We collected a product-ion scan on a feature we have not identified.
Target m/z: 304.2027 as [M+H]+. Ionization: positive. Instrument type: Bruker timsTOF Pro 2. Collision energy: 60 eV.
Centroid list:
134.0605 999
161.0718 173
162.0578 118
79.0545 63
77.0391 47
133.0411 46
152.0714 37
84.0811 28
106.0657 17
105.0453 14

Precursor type [M+H]+; M(neutral) = 304.2027 - 1.0073 = 303.1954 Da.
Candidates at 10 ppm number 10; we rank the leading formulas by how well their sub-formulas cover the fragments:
C17H25N3O2 +2.5 ppm, 92%
C12H26ClN7 +5.3 ppm, 87%
C12H23F2N7 -9.5 ppm, 82%
C10H25N9S +0.2 ppm, 23%
C15H30NO3P -3.0 ppm, 20%
C17H25N3O2 (+2.5 ppm, RDBE 7) gives the best fit to the product ions.
Key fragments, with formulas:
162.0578 C9H8NO2+, loss of C8H18N2
161.0718 C9H9N2O+, loss of C8H17NO
134.0605 C8H8NO+, loss of C9H18N2O
133.0411 C7H5N2O+, loss of C10H21NO
79.0545 C6H7+, loss of C11H19N3O2
77.0391 C6H5+, loss of C11H21N3O2
Q: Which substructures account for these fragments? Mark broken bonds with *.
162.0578 *C(=O)c1cc2c(cn1)OCCC2
134.0605 *c1cc2c(cn1)OCCC2
The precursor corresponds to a C17H25N3O2 species with structure CC(CNC(=O)c1cc2c(cn1)OCCC2)CN1CCCC1.
